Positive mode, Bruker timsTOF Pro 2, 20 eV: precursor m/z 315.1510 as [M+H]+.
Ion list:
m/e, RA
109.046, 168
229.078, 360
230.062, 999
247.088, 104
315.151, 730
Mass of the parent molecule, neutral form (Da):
314.1431
Formula, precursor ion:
C18H20FN2O2+
MS2 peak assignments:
247.088 C13H12FN2O2+; 230.062 C13H9FNO2+; 229.078 C13H10FN2O+; 109.046 C7H6F+
Interpret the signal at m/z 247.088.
C13H12FN2O2+
Fragment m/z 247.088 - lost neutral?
C5H8
Peaks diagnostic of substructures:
109.046 = fluorobenzyl
Chemical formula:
C18H19FN2O2
Sum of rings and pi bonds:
10
Which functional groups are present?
amide; benzene ring; pyridine; aryl fluoride
Proposed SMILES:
O=C(NC1CCCC1)c1cccnc1OCc1ccccc1F
Identify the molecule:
N-cyclopentyl-2-[(2-fluorophenyl)methoxy]pyridine-3-carboxamide
